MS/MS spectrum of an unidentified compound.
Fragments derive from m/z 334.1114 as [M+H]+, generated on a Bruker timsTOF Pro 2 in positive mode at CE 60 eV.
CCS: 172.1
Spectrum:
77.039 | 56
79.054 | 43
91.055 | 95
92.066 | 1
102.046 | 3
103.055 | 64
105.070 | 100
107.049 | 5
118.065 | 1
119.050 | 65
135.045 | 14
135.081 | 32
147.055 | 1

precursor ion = C17H20NO4S+
fragments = 119.050 C8H7O+, 105.070 C8H9+, 91.055 C7H7+
diagnostic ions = 91.055 = benzyl/tropylium; 77.039 = phenyl
formula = C17H19NO4S
groups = methoxy, sulfonamide, benzene ring
smiles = COc1ccccc1CCNS(=O)(=O)c1ccc2c(c1)CCO2
